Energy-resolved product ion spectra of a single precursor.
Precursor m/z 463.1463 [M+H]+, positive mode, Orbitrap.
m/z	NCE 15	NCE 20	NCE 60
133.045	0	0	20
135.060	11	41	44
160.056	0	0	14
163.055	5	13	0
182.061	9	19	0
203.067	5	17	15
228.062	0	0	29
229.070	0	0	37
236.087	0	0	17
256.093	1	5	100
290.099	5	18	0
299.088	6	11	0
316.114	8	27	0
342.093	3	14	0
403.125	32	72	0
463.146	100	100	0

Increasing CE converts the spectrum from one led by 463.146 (C26H21F2N2O4+) to one led by 256.093 (C16H12F2N+).
- Product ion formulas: 403.125 C24H17F2N2O2+; 342.093 C19H14F2NO3+; 316.114 C18H16F2NO2+; 299.088 C18H13F2O2+; 290.099 C16H14F2NO2+; 256.093 C16H12F2N+; 236.087 C16H11FN+; 229.070 C14H9F2N+
- Elemental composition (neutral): C26H20F2N2O4
- Report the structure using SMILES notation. C1(c2ccc(F)cc2)(c2ccc(F)cc2)NC(C(=O)OC)C2C(=O)N(c3ccccc3)C(=O)C21
- Compound: methyl 3,3-bis(4-fluorophenyl)-4,6-dioxo-5-phenyloctahydropyrrolo[3,4-c]pyrrole-1-carboxylate
